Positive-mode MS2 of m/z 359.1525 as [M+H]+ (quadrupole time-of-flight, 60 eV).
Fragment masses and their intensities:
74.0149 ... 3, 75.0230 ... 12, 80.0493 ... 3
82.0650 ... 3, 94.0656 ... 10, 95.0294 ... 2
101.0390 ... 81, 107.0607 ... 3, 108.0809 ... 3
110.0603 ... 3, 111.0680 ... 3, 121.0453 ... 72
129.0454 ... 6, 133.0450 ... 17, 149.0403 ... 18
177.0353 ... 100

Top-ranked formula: C18H19FN4O3
What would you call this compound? 4-[(3S,4S)-1-(5-fluoro-3-methyl-1-benzofuran-2-carbonyl)-4-methoxypyrrolidin-3-yl]-1-methyl-1H-1,2,3-triazole
Can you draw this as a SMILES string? C(=O)(c1oc2ccc(F)cc2c1C)N1CC(OC)C(c2cn(C)nn2)C1
